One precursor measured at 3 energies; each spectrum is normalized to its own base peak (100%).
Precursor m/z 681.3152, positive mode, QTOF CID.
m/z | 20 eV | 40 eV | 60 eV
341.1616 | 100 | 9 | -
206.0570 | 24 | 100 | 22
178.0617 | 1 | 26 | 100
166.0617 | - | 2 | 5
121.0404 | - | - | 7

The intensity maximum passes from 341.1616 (C18H21N4O3+) at low energy to 178.0617 (C8H8N3O2+) at high energy.
Adduct: [2M+H]+
Formula: C18H20N4O3
Smiles: CCc1cccc(C)c1NC(=O)Cn1c(=O)c(C#N)c(C)n(C)c1=O
